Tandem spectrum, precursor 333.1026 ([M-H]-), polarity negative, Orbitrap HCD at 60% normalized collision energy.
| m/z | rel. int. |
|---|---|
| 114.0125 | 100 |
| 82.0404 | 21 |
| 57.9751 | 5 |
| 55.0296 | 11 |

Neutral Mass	334.1100
Precursor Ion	C15H17N4O3S-
Fragments	114.0125 C3H4N3S-, 82.0404 C3H4N3-, 57.9751 CNS-
Formula	C15H18N4O3S
Rdbe	9
Groups	ester, amide, thioether, benzene ring
Smiles	CC(C)OC(=O)c1cccc(NC(=O)CSc2nncn2C)c1
